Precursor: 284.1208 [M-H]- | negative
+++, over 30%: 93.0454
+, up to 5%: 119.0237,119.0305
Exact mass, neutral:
285.1277
Based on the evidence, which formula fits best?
C16H16FN3O
Neutral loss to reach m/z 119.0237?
C10H12FN
Which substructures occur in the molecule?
urea, benzene ring, pyridine, pyrrolidine, aryl fluoride
Deduced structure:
O=C(Nc1cccnc1)N1CCC(c2cccc(F)c2)C1
Which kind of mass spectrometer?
Bruker timsTOF Pro 2
CE:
40 eV
Collision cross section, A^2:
191.0
